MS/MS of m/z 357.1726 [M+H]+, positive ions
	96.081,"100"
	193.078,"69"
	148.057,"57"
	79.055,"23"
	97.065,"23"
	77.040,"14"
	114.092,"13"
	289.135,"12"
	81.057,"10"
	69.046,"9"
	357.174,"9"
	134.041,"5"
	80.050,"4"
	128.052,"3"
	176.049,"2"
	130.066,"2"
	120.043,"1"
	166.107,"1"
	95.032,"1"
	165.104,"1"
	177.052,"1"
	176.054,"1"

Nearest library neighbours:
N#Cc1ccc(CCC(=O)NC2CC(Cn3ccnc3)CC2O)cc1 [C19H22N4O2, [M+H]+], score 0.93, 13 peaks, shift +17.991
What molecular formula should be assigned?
C19H21FN4O2
Write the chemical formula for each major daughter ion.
289.135 C16H18FN2O2+, 193.078 C10H10FN2O+, 148.057 C9H7FN+, 134.041 C8H5FN+, 114.092 C6H12NO+, 97.065 C6H9O+, 96.081 C6H10N+, 69.046 C3H5N2+
What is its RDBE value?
11
functional_groups:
amide, alcohol, nitrile, benzene ring, imidazole, aryl fluoride
Q: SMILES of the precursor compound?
C1(Cn2ccnc2)CC(O)C(NC(=O)CCc2ccc(C#N)cc2F)C1
Instrument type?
Bruker timsTOF Pro 2
CE:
40 eV
Collision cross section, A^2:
176.4
